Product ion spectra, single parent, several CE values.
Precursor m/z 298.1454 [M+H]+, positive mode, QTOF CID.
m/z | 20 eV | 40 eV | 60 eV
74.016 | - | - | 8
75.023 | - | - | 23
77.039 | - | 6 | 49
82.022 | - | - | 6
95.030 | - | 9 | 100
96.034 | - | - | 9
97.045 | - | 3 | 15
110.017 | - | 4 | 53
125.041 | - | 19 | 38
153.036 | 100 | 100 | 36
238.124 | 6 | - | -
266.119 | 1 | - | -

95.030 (C6H4F+) becomes the base peak at high energy, while 153.036 (C8H6FO2+) holds that role at low energy.
{"fragments": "153.036 C8H6FO2+; 125.041 C7H6FO+; 110.017 C6H3FO+; 97.045 C6H6F+; 95.030 C6H4F+; 77.039 C6H5+; 75.023 C6H3+", "formula": "C15H20FNO4", "smiles": "COC(=O)C(CC(C)C)NC(=O)c1ccc(OC)c(F)c1"}
